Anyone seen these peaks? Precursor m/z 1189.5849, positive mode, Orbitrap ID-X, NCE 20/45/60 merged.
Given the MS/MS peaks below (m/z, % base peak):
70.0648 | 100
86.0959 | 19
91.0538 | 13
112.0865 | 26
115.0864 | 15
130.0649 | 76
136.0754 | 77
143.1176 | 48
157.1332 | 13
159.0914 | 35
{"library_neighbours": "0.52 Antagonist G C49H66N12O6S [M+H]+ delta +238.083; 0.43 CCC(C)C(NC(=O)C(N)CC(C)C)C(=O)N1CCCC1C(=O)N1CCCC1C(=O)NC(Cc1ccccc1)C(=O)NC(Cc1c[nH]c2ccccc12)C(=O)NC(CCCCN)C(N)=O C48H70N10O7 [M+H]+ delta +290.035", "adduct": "[M+Na]+", "neutral_mass": "1166.5985", "formula": "C56H78N16O12", "precursor_ion": "C56H78N16NaO12+", "fragments": "136.0754 C8H10NO+, 130.0649 C9H8N+, 70.0648 C4H8N+", "diagnostic_ions": "159.0914 = tryptophan immonium; 136.0754 = tyrosine immonium; 130.0649 = indolylmethyl (quinolinium); 91.0538 = benzyl/tropylium", "smiles": "O=C(NC(Cc1c[nH]c2ccccc12)C(=O)NC(CO)C(=O)NC(Cc1ccc(O)cc1)C(=O)NC(C)C(=O)NC(CC(C)C)C(=O)NC(CCCN=C(N)N)C(=O)N1CCCC1C(=O)NCC)C(Cc1cnc[nH]1)NC(=O)C1CCC(=O)N1", "name": "Alarelin"}
